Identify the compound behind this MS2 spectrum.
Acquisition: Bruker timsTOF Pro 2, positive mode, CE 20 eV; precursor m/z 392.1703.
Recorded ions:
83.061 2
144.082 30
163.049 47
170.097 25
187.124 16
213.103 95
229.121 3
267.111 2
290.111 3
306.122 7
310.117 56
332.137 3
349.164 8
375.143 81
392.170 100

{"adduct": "[M+H]+", "neutral_mass": "391.1620", "precursor_ion": "C19H21F3N5O+", "fragments": "375.143 C19H18F3N4O+, 310.117 C15H15F3N3O+, 213.103 C13H13N2O+", "neutral_losses": "H3N (ammonia) to 375.143", "formula": "C19H20F3N5O", "rdbe": "11", "groups": "urea; benzene ring; indole; pyrazole; trifluoromethyl", "smiles": "n1cc(C(NC(=O)N2CCCn3c(cc4ccccc43)C2)C(F)(F)F)cn1C"}
